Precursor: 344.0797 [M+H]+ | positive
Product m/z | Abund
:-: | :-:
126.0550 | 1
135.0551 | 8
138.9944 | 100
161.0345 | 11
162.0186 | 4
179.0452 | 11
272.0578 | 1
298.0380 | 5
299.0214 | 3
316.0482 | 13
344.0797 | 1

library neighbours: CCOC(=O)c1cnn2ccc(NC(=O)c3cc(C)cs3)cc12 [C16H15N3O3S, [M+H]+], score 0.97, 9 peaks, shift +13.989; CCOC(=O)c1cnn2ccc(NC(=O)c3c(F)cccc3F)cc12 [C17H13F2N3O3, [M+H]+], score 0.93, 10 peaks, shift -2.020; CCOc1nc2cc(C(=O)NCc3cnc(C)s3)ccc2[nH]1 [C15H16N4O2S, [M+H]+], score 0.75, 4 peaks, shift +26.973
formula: C17H14ClN3O3
fragments: 316.0482 C15H11ClN3O3+; 161.0345 C8H5N2O2+; 138.9944 C7H4ClO+
groups: ester, amide, benzene ring, pyridine, pyrazole, aryl chloride
smiles: CCOC(=O)c1cnn2ccc(NC(=O)c3ccccc3Cl)cc12
instrument: Orbitrap ID-X
collision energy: NCE 45
